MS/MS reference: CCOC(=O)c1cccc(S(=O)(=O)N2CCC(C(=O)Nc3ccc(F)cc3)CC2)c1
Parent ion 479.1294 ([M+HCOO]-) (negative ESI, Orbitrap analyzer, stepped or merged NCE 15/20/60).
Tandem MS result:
mz = { 79.9807,91.0423,110.0406,121.0290,135.0320,156.0119,164.0710,200.0016,213.0222,228.0329,433.1238 };
i = { 10,8,12,23,24,26,29,5,10,100,78 };
assignment = ["H2NO2S-","C6H5N-","C6H5FN-","C7H5O2-","","C6H6NO2S-","","C7H6NO4S-","C9H9O4S-","C9H10NO4S-","C21H22FN2O5S-"]
